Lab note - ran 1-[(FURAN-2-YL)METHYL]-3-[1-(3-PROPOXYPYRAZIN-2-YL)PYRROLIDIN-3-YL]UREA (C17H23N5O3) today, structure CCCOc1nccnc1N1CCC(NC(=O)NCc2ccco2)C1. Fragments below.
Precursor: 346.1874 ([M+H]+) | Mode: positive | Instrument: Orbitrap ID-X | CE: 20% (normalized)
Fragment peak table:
- dominant: 223.155	249.135	346.187
- intermediate: 81.033	219.076	247.071
- minor: 161.096	181.108	206.129	207.088
